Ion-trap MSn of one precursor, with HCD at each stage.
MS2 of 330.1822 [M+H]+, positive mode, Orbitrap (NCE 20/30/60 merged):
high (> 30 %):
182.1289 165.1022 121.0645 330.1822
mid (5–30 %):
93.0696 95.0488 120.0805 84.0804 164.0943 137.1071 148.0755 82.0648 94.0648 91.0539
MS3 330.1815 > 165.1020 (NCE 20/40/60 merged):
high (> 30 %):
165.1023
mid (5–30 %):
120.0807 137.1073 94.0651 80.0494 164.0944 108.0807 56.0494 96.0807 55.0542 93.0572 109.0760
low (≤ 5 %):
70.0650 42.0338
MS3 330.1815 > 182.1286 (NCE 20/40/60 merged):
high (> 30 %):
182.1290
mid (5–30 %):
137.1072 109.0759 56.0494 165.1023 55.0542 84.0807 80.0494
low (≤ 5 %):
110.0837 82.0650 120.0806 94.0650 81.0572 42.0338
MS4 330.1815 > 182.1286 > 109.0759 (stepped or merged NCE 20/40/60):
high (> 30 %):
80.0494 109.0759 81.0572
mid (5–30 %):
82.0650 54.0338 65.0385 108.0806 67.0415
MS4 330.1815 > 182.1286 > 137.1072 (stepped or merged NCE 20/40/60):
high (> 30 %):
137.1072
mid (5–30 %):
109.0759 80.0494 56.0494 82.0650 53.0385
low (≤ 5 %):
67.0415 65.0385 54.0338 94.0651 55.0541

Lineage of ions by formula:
C18H24N3O3+ -(C9H11NO2)-> C9H13N2O+
C18H24N3O3+ -(C9H8O2)-> C9H16N3O+ -(C3H7NO)-> C6H9N2+
C18H24N3O3+ -(C9H8O2)-> C9H16N3O+ -(CH3NO)-> C8H13N2+
Q: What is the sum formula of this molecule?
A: C18H23N3O3
Q: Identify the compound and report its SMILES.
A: Cc1c(C2CCN(C(=O)C(C)Oc3ccccc3)CC2)noc1N
Q: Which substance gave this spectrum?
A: 1-[4-(5-AMINO-4-METHYL-1,2-OXAZOL-3-YL)PIPERIDIN-1-YL]-2-PHENOXYPROPAN-1-ONE
